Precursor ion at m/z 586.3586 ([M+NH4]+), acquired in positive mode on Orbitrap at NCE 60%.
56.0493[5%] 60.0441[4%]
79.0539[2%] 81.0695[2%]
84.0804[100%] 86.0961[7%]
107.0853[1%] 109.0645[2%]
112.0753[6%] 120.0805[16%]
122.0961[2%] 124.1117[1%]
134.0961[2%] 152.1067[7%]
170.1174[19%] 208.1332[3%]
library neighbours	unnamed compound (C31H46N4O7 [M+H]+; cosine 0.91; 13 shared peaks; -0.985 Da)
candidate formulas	C31H44N4O6 (-2.3 ppm), C30H52Cl2F2O3 (-2.4 ppm), C39H46ClF (-4.3 ppm), C22H49ClN10OS2 (+4.7 ppm); 123 CHNOPSFCl formulas within 5 ppm
formula	C31H44N4O6
precursor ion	C31H48N5O6+
fragments	120.0805 C8H10N+, 86.0961 C5H12N+, 84.0804 C5H10N+
diagnostic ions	120.0805 = phenylalanine immonium, 86.0961 = leucine/isoleucine immonium, 84.0804 = tetrahydropyridinium (piperidine type)
smiles	CC(C)CC1NC(=O)C(Cc2ccccc2)NC(=O)C(CCCCCC(=O)C2CO2)NC(=O)C2CCCCN2C1=O
